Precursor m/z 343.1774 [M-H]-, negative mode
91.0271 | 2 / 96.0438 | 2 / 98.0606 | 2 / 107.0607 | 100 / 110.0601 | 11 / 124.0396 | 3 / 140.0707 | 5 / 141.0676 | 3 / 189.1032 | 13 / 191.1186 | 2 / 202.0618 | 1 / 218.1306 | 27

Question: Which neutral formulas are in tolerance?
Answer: C18H24N4O3 (-0.5 ppm), C11H30ClN6O2P (-2.8 ppm), C18H29FO3S (+7.4 ppm); 44 CHNOPSFCl formulas within 10 ppm
Question: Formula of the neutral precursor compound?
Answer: C18H24N4O3
Question: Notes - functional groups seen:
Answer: amide; lactam; pyridine; piperidine
Question: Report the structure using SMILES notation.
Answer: Cc1cccc(NC(=O)C2CCCN(C(=O)C3CCCC(=O)N3)C2)n1
Question: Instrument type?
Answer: Bruker timsTOF Pro 2
Question: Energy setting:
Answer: 40 eV
Question: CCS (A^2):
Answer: 196.7
